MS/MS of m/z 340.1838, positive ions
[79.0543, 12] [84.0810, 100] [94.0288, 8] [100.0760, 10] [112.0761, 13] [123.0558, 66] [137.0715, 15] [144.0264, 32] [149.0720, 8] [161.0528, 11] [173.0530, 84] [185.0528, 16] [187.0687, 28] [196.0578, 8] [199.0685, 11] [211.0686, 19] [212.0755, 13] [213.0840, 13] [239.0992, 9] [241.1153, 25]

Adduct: [M+H]+
Candidate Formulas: C19H27ClFNO (0.0 ppm), C12H21N9O3 (-0.6 ppm), C17H23F2N3O2 (+2.0 ppm), C19H30ClNS (-6.6 ppm), C12H26FN5O3S (+7.3 ppm); 33 CHNOPSFCl formulas within 10 ppm
Formula: C17H23F2N3O2
Groups: lactam, pyridine, piperidine
Smiles: O=C1CCCCN1CC1CCN(c2ccc(OC(F)F)cn2)CC1
Name: 1-({1-[5-(difluoromethoxy)pyridin-2-yl]piperidin-4-yl}methyl)piperidin-2-one
Instrument: Bruker timsTOF Pro 2
Collision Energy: 60 eV
Ccs: 175.3
